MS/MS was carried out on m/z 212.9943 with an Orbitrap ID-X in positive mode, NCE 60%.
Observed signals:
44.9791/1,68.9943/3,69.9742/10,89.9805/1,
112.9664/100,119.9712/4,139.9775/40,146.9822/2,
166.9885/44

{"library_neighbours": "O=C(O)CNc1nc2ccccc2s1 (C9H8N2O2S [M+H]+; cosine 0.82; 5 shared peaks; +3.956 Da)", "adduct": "[M+H]+", "formula": "C5H3F3N2O2S", "smiles": "Nc1nc(C(=O)O)c(C(F)(F)F)s1"}
